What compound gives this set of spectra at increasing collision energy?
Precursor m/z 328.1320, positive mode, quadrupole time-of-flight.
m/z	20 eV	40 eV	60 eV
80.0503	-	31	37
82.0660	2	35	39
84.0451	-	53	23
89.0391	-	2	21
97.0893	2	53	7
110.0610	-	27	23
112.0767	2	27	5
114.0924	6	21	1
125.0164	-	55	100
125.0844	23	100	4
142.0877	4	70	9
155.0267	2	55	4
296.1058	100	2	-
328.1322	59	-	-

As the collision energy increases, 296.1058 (C15H19ClNO3+) gives way to 125.0164 (C7H6Cl+) as the dominant ion.
1. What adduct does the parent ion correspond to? [M+H]+
2. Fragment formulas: 296.1058 C15H19ClNO3+; 155.0267 C8H8ClO+; 142.0877 C7H12NO2+; 125.0844 C7H11NO+; 125.0164 C7H6Cl+; 114.0924 C6H12NO+; 112.0767 C6H10NO+; 110.0610 C6H8NO+
3. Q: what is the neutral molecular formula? C16H22ClNO4
4. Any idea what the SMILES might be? COCC1CC(OC)CN1C(=O)COc1ccc(Cl)cc1C
